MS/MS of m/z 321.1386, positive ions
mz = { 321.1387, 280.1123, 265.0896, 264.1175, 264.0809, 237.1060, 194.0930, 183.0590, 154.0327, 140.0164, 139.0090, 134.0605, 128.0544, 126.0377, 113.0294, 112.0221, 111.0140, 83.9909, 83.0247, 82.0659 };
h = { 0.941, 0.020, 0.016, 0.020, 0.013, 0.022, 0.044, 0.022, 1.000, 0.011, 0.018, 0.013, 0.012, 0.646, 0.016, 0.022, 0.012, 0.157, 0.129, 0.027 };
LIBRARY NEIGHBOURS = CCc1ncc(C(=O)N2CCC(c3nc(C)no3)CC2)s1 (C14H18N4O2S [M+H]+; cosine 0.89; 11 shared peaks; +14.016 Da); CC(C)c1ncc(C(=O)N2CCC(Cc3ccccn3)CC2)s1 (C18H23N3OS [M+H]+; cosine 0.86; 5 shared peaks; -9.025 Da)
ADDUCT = [M+H]+
CANDIDATE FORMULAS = C15H20N4O2S (+2.0 ppm), C16H21N2O3P (+7.3 ppm), C11H22F2O8 (+9.5 ppm), C13H19F3N4S (+9.6 ppm); 47 CHNOPSFCl formulas within 10 ppm
FORMULA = C15H20N4O2S
PRECURSOR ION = C15H21N4O2S+
SMILES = Cc1noc(C2CCN(C(=O)c3cnc(C(C)C)s3)CC2)n1
NAME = 4-(3-methyl-1,2,4-oxadiazol-5-yl)-1-[2-(propan-2-yl)-1,3-thiazole-5-carbonyl]piperidine
INSTRUMENT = Bruker timsTOF Pro 2
COLLISION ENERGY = 20/40/60 eV combined
CCS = 182.2
